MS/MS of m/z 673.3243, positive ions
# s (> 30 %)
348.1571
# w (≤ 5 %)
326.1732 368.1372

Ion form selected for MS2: [2M+Na]+
Neutral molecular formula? C20H23NO3
Major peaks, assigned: 348.1571 C20H23NNaO3+
Number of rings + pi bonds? 10
MS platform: Bruker timsTOF Pro 2
CE: stepped 20/40/60 eV
Collision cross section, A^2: 274.9
